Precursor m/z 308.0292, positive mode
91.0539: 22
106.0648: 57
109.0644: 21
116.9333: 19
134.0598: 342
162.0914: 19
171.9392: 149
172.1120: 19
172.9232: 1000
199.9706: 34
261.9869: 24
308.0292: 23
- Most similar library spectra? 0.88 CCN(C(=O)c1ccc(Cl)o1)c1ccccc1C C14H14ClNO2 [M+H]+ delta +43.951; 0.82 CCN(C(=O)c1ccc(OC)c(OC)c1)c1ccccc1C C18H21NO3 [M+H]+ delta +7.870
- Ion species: [M+H]+
- Which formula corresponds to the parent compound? C14H14BrNO2
- Top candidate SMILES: CCN(C(=O)c1ccc(Br)o1)c1cccc(C)c1
- Instrument: Orbitrap ID-X
- Energy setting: NCE 45
